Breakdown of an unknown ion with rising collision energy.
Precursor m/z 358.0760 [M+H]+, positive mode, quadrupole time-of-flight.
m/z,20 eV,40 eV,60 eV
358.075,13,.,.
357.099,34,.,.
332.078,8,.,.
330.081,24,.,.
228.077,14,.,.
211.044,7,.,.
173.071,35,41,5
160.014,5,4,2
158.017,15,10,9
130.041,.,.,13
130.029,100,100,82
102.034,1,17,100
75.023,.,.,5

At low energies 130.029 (C8H4NO+) dominates the spectrum; 102.034 (C7H4N+) does so at high energies.
{"formula": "C18H13ClFN3O2", "smiles": "N#Cc1cccc(C(=O)N2CCNC(=O)C2c2c(F)cccc2Cl)c1"}
